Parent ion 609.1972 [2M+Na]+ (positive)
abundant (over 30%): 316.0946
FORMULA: C13H16ClN5O
INSTRUMENT: Bruker timsTOF Pro 2
COLLISION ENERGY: 20/40/60 eV combined
CCS: 232.9
